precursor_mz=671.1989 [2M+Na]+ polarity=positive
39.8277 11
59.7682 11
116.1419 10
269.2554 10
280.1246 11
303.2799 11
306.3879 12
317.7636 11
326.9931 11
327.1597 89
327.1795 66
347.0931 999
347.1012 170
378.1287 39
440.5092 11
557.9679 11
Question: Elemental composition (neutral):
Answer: C17H16N4OS
Question: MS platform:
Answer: Bruker timsTOF Pro 2
Question: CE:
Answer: stepped 20/40/60 eV
Question: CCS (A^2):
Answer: 245.4
